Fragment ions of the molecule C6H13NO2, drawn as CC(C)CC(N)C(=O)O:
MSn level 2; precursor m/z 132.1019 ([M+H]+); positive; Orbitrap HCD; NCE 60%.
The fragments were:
41.039 : 40 C3H5+;
42.034 : 3 C2H4N+;
43.054 : 40 C3H7+;
44.049 : 100 C2H6N+;
55.054 : 2 C4H7+;
58.065 : 3 C3H8N+;
86.096 : 6 C5H12N+
